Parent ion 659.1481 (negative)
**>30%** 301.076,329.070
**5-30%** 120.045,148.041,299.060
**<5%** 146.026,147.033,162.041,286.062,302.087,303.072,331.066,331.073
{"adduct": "[2M-H]-", "formula": "C17H15ClN2O3", "precursor_ion": "C34H29Cl2N4O6-", "rdbe": "11", "smiles": "CC(NC(=O)c1ccc2c(c1)NC(=O)CO2)c1cccc(Cl)c1", "instrument": "Bruker timsTOF Pro 2", "collision_energy": "60 eV", "ccs": "262.5"}
